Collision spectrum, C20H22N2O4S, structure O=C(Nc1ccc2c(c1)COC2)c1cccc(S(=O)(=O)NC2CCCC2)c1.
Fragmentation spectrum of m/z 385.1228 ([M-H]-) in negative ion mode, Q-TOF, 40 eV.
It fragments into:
<mz_values>148.044 385.124 224.077 237.080 63.963 64.971</mz_values>
<intensity_values>100 23 13 11 3 3</intensity_values>
<assignment>"C5H10NO2S-" "C20H21N2O4S-" "C11H14NO2S-" "C15H11NO2-" "O2S-" "HO2S-"</assignment>
